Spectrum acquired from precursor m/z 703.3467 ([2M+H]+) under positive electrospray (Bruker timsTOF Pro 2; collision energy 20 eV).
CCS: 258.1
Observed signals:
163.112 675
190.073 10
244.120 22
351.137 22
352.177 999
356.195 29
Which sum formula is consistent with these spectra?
C19H21N5O2
Precursor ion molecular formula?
C38H43N10O4+
Fragment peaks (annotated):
352.177 C19H22N5O2+, 163.112 C11H15O+
What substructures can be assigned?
amide, methoxy, benzene ring
Resolved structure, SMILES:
COc1ccc(C(NC(=O)c2cccc(-n3cnnn3)c2)C(C)C)cc1
